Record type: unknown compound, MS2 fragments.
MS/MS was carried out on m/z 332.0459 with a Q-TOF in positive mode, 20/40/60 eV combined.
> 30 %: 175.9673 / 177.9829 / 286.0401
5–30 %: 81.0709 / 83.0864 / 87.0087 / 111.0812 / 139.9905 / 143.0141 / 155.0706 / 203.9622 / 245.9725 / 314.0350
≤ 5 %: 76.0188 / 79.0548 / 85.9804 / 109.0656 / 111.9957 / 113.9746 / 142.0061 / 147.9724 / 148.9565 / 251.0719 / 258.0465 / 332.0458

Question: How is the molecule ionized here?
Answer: [M+H]+
Question: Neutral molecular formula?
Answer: C14H15Cl2NO4
Question: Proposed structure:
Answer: c1c(NC(=O)C(C(=O)O)C2CCCC2)cc(Cl)c(O)c1Cl
